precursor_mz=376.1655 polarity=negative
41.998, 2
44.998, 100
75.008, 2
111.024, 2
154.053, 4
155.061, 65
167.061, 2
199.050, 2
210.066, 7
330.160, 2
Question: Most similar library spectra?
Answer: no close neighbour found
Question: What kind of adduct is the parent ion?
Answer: [M+HCOO]-
Question: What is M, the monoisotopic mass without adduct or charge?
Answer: 331.1685
Question: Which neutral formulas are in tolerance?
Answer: C11H27F2N5S2 (-0.9 ppm), C13H25N5O3S (-1.6 ppm), C21H21N3O (-3.5 ppm), C13H23ClFN7 (-4.4 ppm); 15 CHNOPSFCl formulas within 5 ppm
Question: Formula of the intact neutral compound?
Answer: C21H21N3O
Question: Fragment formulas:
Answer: 210.066 C12H8N3O-, 155.061 C10H7N2-, 154.053 C10H6N2-
Question: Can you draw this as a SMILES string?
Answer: CCCc1ccc(C(=O)NCc2cccnc2-c2ccncc2)cc1
Question: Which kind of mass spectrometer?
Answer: Orbitrap ID-X
Question: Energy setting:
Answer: NCE 60
